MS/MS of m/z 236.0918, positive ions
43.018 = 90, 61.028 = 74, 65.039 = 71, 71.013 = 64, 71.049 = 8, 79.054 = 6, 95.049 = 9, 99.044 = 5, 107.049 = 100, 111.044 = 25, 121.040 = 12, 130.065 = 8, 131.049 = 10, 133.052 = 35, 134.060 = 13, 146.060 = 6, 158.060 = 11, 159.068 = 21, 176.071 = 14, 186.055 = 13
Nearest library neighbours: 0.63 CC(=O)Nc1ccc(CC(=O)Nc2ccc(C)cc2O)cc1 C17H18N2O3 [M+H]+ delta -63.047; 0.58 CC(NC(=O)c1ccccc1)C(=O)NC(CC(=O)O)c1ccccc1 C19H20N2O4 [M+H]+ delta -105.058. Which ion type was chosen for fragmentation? [M+H]+. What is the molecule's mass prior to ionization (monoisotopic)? 235.0845. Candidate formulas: C12H13NO4 (+0.3 ppm), C10H15F2NOS (+1.2 ppm), C7H14ClN5O2 (+3.9 ppm), C9H14FNO5 (-4.6 ppm), C6H14N5O3P (+4.7 ppm). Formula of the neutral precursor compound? C12H13NO4. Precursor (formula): C12H14NO4+. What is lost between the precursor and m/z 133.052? C4H7O3. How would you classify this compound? Phenols / 1-hydroxy-2-unsubstituted benzenoids. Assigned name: 3-(4-HYDROXYPHENYL)-4,5-DIHYDRO-5-ISOXAZOLE-ACETIC ACID METHYL ESTER. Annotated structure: COC(=O)CC1CC(c2ccc(O)cc2)=NO1. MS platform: Orbitrap ID-X. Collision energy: 60% (normalized).
